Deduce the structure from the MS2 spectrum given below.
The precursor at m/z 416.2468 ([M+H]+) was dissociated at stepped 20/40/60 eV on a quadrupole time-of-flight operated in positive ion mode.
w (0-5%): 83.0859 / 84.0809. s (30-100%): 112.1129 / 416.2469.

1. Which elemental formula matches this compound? C22H30FN5O2
2. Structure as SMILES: C1CCCC(C)N1CC(=O)Nc1ccc(F)c(NC(=O)c2cnn(CC(C)C)c2)c1
